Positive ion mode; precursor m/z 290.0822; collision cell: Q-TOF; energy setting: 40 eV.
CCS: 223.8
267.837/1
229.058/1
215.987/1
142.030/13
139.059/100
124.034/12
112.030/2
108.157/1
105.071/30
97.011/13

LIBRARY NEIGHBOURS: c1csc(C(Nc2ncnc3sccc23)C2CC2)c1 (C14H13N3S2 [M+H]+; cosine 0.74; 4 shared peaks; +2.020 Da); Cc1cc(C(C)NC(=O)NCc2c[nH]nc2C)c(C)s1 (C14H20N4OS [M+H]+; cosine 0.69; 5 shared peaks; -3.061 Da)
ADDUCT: [M+Na]+
CANDIDATE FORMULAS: C13H17NO3S (+0.2 ppm), C13H15ClFN3 (-3.3 ppm), C10H15F2NO5 (+4.3 ppm), C5H13F4N5O3 (-9.3 ppm); 19 CHNOPSFCl formulas within 10 ppm
FORMULA: C13H17NO3S
FRAGMENTS: 139.059 C8H11S+; 124.034 C7H8S+; 97.011 C5H5S+
SMILES: Cc1cc(C(C)NC(=O)C2CC2C(=O)O)c(C)s1
